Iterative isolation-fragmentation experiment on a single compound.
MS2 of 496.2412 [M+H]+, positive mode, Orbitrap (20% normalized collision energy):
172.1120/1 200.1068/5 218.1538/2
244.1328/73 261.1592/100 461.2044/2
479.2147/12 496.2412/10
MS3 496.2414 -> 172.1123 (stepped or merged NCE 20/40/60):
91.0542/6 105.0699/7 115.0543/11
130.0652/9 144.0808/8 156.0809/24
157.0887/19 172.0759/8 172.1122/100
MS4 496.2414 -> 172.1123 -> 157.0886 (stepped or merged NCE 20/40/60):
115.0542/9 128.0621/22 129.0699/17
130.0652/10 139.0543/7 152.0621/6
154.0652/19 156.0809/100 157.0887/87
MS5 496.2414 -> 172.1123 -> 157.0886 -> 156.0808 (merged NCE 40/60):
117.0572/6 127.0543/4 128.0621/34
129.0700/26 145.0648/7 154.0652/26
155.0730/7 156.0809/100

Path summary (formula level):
C25H33F3N3O4+ -(C13H19F3N2O4)-> C12H14N+ -(CH3)-> C11H11N+ -(H)-> C11H10N+
Formula	C25H32F3N3O4
Smiles	c1(CC(C)NCCOc2ccccc2OCC(F)(F)F)cc2c(c(C(N)=O)c1)N(CCCO)CC2
Name	Silodosin
